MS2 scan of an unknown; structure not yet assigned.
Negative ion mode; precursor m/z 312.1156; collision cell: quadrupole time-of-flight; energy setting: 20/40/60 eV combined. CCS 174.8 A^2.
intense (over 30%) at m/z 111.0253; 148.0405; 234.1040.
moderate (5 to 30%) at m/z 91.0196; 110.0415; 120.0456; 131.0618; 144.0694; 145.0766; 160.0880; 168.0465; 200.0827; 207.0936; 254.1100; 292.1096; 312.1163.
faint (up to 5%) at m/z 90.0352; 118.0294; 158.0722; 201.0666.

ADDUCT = [M-H]-
FORMULA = C17H16FN3O2
SMILES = Cc1ccc2[nH]c(CNC(=O)COc3ccccc3F)nc2c1
NAME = 2-(2-fluorophenoxy)-N-[(5-methyl-1H-1,3-benzodiazol-2-yl)methyl]acetamide
